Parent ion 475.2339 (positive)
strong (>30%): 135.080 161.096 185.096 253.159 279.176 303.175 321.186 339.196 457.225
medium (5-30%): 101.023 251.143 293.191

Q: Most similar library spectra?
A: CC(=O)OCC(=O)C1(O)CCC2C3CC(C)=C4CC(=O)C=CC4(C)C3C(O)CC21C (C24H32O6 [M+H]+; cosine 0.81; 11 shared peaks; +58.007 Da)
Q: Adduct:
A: [M+H]+
Q: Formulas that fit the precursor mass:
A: C20H36ClN6O3P (-1.9 ppm), C26H34O8 (+2.6 ppm), C26H35ClN2O4 (-4.0 ppm), C21H35ClN4O6 (+4.5 ppm), C25H29F3N4O2 (+5.0 ppm); 95 CHNOPSFCl formulas within 5 ppm
Q: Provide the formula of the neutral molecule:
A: C26H34O8
Q: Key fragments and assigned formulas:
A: 339.196 C22H27O3+, 321.186 C22H25O2+, 253.159 C18H21O+, 161.096 C11H13O+, 135.080 C9H11O+
Q: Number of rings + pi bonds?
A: 10
Q: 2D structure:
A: CC1CC2C(C(O)CC3(C)C2CCC3(O)C(=O)COC(=O)CCC(=O)O)C2(C)C=CC(=O)C=C12
Q: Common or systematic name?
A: Methylprednisolone hemisuccinate
Q: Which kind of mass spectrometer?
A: Orbitrap ID-X
Q: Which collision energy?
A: NCE 15
